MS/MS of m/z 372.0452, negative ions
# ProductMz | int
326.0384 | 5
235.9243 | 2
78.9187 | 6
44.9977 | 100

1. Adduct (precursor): [M+HCOO]-
2. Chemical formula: C14H18BrNO3
3. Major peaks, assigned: 326.0384 C14H17BrNO3-; 78.9187 Br-
4. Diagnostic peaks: 78.9187 = bromide
5. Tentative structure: COc1cc(C(=O)NC2CCCC2)cc(OC)c1Br
6. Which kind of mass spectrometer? Orbitrap ID-X
7. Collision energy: NCE 15/20/60 merged
